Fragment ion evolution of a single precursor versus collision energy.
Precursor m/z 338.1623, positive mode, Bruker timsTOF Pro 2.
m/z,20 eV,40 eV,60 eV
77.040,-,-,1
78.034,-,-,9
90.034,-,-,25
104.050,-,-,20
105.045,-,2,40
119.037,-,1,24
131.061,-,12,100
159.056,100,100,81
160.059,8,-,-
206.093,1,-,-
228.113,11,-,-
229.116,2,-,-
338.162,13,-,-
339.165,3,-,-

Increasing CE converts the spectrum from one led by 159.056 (C9H7N2O+) to one led by 131.061 (C8H7N2+).
{"adduct": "[M+H]+", "fragments": "228.113 C13H14N3O+, 159.056 C9H7N2O+, 131.061 C8H7N2+, 105.045 C6H5N2+", "formula": "C18H19N5O2", "smiles": "O=C(c1nc(C)n2ccccc12)N1CCCC1c1noc(C2CC2)n1", "name": "5-cyclopropyl-3-(1-{3-methylimidazo[1,5-a]pyridine-1-carbonyl}pyrrolidin-2-yl)-1,2,4-oxadiazole"}
